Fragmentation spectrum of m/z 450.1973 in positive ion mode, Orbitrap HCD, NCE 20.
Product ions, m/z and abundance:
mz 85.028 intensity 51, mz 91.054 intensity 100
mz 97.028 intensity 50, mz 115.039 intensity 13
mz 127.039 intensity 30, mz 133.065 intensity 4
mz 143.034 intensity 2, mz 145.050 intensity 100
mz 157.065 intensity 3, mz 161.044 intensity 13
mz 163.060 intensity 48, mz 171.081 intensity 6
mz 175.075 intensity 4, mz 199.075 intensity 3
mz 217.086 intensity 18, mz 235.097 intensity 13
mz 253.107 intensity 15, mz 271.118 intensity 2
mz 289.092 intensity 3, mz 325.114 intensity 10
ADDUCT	[M+NH4]+
FORMULA	C19H28O11
GROUPS	alcohol, glycoside, benzene ring
NAME	Benzyl gentiobioside
SMILES	O1C(COC2OC(CO)C(O)C(O)C2O)C(O)C(O)C(O)C1OCc1ccccc1
